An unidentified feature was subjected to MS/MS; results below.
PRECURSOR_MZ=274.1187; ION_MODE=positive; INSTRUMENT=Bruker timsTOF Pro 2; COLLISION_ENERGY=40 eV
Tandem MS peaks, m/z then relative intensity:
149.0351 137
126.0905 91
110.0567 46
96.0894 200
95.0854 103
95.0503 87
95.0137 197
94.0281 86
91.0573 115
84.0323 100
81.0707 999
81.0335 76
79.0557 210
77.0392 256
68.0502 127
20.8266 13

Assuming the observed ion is [M+H-CH3OH]+, M is 274.1187 + 31.0189 = 305.1376 Da.
Even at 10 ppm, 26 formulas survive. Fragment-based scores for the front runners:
C15H19N3O4 +0.3 ppm, 88%
C10H20ClN7O2 +3.1 ppm, 87%
C12H20FN3O5 -3.5 ppm, 88%
C9H20N7O3P +3.7 ppm, 87%
Fragment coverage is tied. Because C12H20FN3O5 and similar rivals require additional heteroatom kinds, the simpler C15H19N3O4 is chosen (+0.3 ppm; RDBE 8).
So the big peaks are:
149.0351 C7H5N2O2+, loss of C7H11NO
95.0854 C7H11+, loss of C7H5N3O3
84.0323 C3H4N2O+, loss of C11H12NO2
81.0707 C6H9+, loss of C8H7N3O3
79.0557 C6H7+, loss of C8H9N3O3
77.0392 C6H5+, loss of C8H11N3O3
68.0502 C4H6N+, loss of C10H10N2O3
The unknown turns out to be N-{[5-(furan-2-yl)-1,2,4-oxadiazol-3-yl]methyl}-2-(2-methoxyethyl)-2-methylbut-3-enamide; its formula is C15H19N3O4 and its SMILES is C=CC(C)(CCOC)C(=O)NCc1noc(-c2ccco2)n1.
